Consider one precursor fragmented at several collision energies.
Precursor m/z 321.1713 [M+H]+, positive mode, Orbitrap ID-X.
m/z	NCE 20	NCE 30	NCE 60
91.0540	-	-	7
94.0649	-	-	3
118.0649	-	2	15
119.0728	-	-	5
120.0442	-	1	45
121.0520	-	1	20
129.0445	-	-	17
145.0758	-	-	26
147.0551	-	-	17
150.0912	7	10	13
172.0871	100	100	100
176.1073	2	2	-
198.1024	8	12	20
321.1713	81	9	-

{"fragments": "198.1024 C12H12N3+, 172.0871 C10H10N3+, 150.0912 C9H12NO+, 145.0758 C9H9N2+, 129.0445 C8H5N2+, 121.0520 C7H7NO+, 120.0442 C7H6NO+, 118.0649 C8H8N+", "formula": "C19H20N4O", "smiles": "COc1ccccc1N1CCN(c2cnc3ccccc3n2)CC1"}
